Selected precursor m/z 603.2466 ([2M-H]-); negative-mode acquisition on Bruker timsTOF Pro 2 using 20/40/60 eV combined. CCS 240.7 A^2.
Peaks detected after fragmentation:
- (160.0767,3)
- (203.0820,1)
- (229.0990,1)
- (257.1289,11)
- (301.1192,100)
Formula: C16H18N2O4
Smiles: C1CCC(=O)N1c1ccc(C(=O)NC2CC(C(=O)O)C2)cc1
